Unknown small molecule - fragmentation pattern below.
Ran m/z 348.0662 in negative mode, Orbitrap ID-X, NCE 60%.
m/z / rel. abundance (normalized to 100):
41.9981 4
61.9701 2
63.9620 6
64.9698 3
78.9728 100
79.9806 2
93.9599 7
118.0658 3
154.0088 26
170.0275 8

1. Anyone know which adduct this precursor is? [M-H]-
2. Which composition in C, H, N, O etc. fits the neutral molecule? C15H15N3O5S
3. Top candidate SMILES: NS(=O)(=O)c1ccc(CCNC(=O)c2ccnc(C(=O)O)c2)cc1
